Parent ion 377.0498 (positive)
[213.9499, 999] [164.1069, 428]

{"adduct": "[M+H]+", "formula": "C17H17BrN2O3", "fragments": "213.9499 C7H5BrNO2+; 164.1069 C10H14NO+", "smiles": "C1C(C)Oc2ccccc2CN1C(=O)Cn1cc(Br)ccc1=O", "instrument": "Orbitrap ID-X", "collision_energy": "15% (normalized)"}
